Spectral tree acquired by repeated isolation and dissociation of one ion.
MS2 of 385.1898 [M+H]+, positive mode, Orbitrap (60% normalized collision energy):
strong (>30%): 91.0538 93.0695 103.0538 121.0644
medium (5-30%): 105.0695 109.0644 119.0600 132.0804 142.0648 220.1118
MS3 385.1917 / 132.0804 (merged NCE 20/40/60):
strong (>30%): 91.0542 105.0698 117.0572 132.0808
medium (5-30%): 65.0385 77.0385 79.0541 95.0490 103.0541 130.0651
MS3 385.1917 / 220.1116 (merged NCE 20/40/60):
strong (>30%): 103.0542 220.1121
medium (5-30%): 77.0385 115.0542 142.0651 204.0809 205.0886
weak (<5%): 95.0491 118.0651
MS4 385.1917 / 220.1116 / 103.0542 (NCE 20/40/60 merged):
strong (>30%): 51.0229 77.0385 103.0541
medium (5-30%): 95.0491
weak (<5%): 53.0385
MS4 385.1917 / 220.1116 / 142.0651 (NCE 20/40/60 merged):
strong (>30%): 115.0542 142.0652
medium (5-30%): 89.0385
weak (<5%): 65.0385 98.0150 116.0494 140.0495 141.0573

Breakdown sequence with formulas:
C25H25N2O2+, minus C16H15NO2 gives C9H10N+
C25H25N2O2+, minus C9H11NO2 gives C16H14N+, minus C8H7N gives C8H7+
C25H25N2O2+, minus C9H11NO2 gives C16H14N+, minus C6H6 gives C10H8N+
Question: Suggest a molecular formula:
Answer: C25H24N2O2
Question: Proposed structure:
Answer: Cc1ccc(OCC(=O)NCC(c2ccccc2)c2c[nH]c3ccccc23)cc1
Question: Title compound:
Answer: N-[2-(1H-indol-3-yl)-2-phenylethyl]-2-(4-methylphenoxy)acetamide
